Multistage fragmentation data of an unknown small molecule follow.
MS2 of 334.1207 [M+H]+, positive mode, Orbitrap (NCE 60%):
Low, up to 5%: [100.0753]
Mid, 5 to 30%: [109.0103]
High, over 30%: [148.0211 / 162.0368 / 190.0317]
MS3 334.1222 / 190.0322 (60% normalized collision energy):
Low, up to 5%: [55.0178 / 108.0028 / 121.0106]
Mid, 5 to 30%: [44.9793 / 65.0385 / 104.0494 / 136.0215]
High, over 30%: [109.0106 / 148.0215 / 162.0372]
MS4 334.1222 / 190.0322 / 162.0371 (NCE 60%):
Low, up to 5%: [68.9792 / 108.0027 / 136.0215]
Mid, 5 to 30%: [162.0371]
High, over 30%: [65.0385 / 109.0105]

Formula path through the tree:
C16H20N3O3S+, minus C6H12N2O2 gives C10H8NOS+, minus CO gives C9H8NS+
Candidate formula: C16H19N3O3S. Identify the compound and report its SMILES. NC(=O)C1(O)CCN(C(=O)CCc2nc3ccccc3s2)CC1. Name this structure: 1-[3-(1,3-benzothiazol-2-yl)propanoyl]-4-hydroxypiperidine-4-carboxamide.
